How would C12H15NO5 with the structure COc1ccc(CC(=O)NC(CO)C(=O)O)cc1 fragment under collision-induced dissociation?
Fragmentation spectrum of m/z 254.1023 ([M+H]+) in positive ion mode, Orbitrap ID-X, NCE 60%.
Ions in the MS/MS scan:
m/z 42.0337 (4) (C2H4N+)
m/z 60.0442 (30) (C2H6NO+)
m/z 78.0462 (4) (C6H6+)
m/z 88.0390 (5) (C3H6NO2+)
m/z 91.0540 (9) (C7H7+)
m/z 95.0489 (9) (C6H7O+)
m/z 121.0646 (100) (C8H9O+)
